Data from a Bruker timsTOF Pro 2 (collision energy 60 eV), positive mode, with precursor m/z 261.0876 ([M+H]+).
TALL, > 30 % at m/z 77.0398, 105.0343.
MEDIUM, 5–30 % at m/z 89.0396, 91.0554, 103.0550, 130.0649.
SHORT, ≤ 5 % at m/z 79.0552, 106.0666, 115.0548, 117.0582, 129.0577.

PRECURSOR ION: C13H13N2O4+
FORMULA: C13H12N2O4
GROUPS: ester, amide, benzene ring
SMILES: Cc1noc(-c2ccccc2)c1C(=O)OCC(N)=O
NAME: carbamoylmethyl 3-methyl-5-phenyl-1,2-oxazole-4-carboxylate
